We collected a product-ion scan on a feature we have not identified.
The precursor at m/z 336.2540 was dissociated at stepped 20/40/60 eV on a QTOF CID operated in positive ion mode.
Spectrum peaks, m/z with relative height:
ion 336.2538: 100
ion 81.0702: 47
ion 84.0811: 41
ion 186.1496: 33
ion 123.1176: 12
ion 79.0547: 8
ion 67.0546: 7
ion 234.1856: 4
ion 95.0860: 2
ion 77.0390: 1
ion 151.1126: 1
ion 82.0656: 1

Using [M+H]+, the arithmetic 336.2540 - 1.0073 gives 335.2467 Da for M.
Tolerance 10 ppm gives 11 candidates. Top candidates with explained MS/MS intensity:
C20H33NO3 +2.0 ppm, 100%
C14H34N5O2P +5.1 ppm, 93%
C13H30FN7O2 +6.6 ppm, 93%
Result: C20H33NO3 explains the most MS/MS signal at +2.0 ppm, RDBE 5.
MS2 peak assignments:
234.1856 C15H24NO+, loss of C5H10O2
186.1496 C10H20NO2+, loss of C10H14O
123.1176 C9H15+, loss of C11H19NO3
84.0811 C5H10N+, loss of C15H24O3; tetrahydropyridinium (piperidine type)
81.0702 C6H9+, loss of C14H25NO3
79.0547 C6H7+, loss of C14H27NO3
67.0546 C5H7+, loss of C15H27NO3
Pieces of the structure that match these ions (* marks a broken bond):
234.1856 *C1CCN(C(=O)C2CCC3(CCC3)CC2)CC1
186.1496 *N1CCC(OCC2CCOC2)CC1
123.1176 *C1CCC2(CCC2)CC1
84.0811 *C1CCN(*)CC1
The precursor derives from 4-[(oxolan-3-yl)methoxy]-1-{spiro[3.5]nonane-7-carbonyl}piperidine (C20H33NO3), SMILES O=C(C1CCC2(CCC2)CC1)N1CCC(OCC2CCOC2)CC1.
